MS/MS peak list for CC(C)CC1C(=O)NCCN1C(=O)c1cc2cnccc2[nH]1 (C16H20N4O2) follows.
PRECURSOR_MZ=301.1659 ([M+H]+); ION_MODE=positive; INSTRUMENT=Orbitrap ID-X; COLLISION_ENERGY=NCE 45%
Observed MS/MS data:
117.044 [7] "C7H5N2+"
135.055 [4] "C7H7N2O+"
145.039 [3] "C8H5N2O+"
145.051 [3]
163.050 [100]
188.082 [8] "C10H10N3O+"
